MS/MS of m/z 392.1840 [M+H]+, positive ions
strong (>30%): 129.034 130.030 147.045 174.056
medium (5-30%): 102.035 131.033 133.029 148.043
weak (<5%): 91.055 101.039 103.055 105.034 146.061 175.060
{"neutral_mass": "391.1757", "candidate_formulas": "C20H21N7O2 (+2.7 ppm), C19H25N3O6 (+6.1 ppm), C17H31ClN3O3P (-6.2 ppm), C11H29N5O8S (+7.8 ppm), C14H25F4N3O5 (+9.4 ppm); 91 CHNOPSFCl formulas within 10 ppm", "formula": "C20H21N7O2", "fragments": "174.056 C10H8NO2+, 133.029 C8H5O2+, 130.030 C8H4NO+, 129.034 C9H5O+, 102.035 C7H4N+, 91.055 C7H7+", "diagnostic_ions": "105.034 = benzoyl", "smiles": "Cc1cc(N2CCN(CCN3C(=O)c4ccccc4C3=O)CC2)n2ncnc2n1", "instrument": "Bruker timsTOF Pro 2", "collision_energy": "60 eV", "ccs": "178.3"}
